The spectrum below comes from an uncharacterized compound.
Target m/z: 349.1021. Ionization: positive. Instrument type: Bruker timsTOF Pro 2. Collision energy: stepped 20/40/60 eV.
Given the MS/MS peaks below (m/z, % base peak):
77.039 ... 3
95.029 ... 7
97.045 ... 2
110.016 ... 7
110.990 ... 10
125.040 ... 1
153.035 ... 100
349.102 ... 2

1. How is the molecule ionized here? [M+H]+
2. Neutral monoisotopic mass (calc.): 348.0944
3. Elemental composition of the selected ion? C17H18FN2O3S+
4. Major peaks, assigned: 153.035 C8H6FO2+; 110.990 C5H3OS+; 110.016 C6H3FO+
5. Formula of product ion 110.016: C6H3FO+
6. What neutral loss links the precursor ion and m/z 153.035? C9H12N2OS
7. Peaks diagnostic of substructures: 77.039 = phenyl
8. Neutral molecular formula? C17H17FN2O3S
9. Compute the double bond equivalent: 10
10. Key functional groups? amide, methoxy, benzene ring, piperazine, thiophene, aryl fluoride
11. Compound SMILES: s1cccc1C(=O)N1CCN(C(=O)c2ccc(OC)cc2F)CC1
